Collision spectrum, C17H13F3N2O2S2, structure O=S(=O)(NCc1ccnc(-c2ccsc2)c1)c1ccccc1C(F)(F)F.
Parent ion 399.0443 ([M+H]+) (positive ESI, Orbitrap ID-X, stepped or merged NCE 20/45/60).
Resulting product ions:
156.0681 44
161.0293 149
162.0371 166
172.0215 31
189.0480 999
190.0556 70
193.0191 38
399.0442 287
